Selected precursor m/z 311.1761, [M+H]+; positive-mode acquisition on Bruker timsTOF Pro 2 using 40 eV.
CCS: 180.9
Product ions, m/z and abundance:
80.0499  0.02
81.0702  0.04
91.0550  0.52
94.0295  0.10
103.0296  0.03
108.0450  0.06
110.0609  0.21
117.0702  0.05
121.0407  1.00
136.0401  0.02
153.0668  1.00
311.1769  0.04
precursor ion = C19H23N2O2+
diagnostic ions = 91.0550 = benzyl/tropylium
formula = C19H22N2O2
rdbe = 10
smiles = Cn1c(C(=O)NC(c2ccccc2)C2CCCC2)cccc1=O
